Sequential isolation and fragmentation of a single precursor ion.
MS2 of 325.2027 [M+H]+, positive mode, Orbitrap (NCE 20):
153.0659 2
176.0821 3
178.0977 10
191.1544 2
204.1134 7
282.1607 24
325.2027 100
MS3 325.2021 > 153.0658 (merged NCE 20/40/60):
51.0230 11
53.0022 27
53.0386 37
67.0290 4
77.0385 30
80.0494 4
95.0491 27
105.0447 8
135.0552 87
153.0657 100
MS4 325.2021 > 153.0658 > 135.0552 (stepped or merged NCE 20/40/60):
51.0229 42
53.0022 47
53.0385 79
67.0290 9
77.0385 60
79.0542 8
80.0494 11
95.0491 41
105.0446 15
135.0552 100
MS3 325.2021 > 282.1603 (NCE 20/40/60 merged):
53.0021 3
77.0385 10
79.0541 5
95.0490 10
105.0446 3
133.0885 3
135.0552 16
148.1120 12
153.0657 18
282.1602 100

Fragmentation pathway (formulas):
C19H25N4O+ -(C2H5N)-> C17H20N3O+
Q: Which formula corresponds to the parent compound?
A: C19H24N4O
Q: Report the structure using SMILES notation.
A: Cc1cccc(N2CCN(C(=O)c3cc(C4CC4)[nH]n3)CC2)c1C
Q: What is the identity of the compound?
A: 1-(3-CYCLOPROPYL-1H-PYRAZOLE-5-CARBONYL)-4-(2,3-DIMETHYLPHENYL)PIPERAZINE
